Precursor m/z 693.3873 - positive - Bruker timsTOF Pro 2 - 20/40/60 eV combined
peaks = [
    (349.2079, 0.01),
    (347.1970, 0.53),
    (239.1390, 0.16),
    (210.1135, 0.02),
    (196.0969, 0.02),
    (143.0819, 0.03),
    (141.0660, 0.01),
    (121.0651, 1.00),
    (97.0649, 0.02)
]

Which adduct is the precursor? [2M+H]+
Anyone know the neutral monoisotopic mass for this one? 346.1893
What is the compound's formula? C19H26N2O4
Which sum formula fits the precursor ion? C38H53N4O8+
Diagnostic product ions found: 121.0651 = methoxybenzyl
What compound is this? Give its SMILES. C1(CCNC(=O)C2CC(=O)N(Cc3ccc(OC)cc3)C2)CCCO1
